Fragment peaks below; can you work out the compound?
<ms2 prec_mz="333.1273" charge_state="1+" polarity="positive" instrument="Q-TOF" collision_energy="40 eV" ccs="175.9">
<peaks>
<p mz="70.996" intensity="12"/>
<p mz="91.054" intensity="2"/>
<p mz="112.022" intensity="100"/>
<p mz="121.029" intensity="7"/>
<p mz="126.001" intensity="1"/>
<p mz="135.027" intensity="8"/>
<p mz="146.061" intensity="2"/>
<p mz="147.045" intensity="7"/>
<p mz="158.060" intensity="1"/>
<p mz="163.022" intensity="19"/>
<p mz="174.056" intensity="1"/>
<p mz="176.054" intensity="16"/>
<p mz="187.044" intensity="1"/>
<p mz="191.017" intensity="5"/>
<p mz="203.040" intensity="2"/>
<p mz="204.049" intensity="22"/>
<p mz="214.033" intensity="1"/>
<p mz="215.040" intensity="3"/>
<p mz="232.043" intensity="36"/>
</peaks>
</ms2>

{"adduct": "[M+H]+", "formula": "C17H20N2O3S", "smiles": "Cc1nc(COc2cccc(C(=O)NCC3CCOC3)c2)cs1"}
